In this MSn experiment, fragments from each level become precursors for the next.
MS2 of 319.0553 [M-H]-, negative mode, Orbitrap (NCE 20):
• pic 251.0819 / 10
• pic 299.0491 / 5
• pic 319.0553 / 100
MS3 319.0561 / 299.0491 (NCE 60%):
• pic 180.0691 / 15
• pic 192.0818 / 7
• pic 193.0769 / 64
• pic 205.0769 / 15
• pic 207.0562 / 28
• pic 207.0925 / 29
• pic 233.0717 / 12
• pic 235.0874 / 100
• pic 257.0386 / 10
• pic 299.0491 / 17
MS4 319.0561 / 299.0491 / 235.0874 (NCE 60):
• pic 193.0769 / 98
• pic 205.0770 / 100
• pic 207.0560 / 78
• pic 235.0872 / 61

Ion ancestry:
C15H12FN2O3S-, minus FH gives C15H11N2O3S-
Neutral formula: C15H13FN2O3S
Compound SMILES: O=C1CCc2cc(S(=O)(=O)Nc3ccccc3)c(F)cc2N1
